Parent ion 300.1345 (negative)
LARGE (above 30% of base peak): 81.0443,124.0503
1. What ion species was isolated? [M-H]-
2. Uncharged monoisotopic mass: 301.1426
3. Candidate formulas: C11H20ClN7O (0.0 ppm), C9H16FN9O2 (+2.2 ppm), C16H19N3O3 (-2.9 ppm), C13H26ClF2NS (-8.2 ppm), C17H17F2N3 (+9.0 ppm); 29 CHNOPSFCl formulas within 10 ppm
4. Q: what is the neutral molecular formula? C16H19N3O3
5. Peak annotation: 124.0503 C5H6N3O-; 81.0443 C4H5N2-
6. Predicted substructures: carboxylic acid, amide, benzene ring, pyrazole
7. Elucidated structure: CCC(CNC(=O)c1cnn(C)c1)(C(=O)O)c1ccccc1
8. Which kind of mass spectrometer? Bruker timsTOF Pro 2
9. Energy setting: 60 eV
10. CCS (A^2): 245.3
